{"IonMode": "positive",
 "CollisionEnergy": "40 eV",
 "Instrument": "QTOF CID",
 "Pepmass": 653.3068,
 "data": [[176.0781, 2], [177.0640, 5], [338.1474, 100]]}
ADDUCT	[2M+Na]+
FORMULA	C17H21N3O3
FRAGMENTS	338.1474 C17H21N3NaO3+
SMILES	Cc1cc(C)n(CC(=O)NC(c2ccccc2)C(C)C(=O)O)n1
